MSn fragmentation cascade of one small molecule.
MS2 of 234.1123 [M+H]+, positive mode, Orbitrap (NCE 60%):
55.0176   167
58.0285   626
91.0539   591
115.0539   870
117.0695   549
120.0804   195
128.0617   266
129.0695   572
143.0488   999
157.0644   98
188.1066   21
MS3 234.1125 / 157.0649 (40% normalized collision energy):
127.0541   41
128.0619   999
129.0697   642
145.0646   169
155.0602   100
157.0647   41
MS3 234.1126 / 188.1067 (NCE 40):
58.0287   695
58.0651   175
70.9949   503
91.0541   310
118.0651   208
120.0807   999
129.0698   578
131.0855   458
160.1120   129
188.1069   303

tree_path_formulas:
C13H16NO3+, minus C2H7NO2 gives C11H9O+
C13H16NO3+, minus CH2O2 gives C12H14NO+
Formula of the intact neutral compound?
C13H15NO3
Q: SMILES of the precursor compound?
CN1C(=O)CCC(C(=O)O)C1c1ccccc1
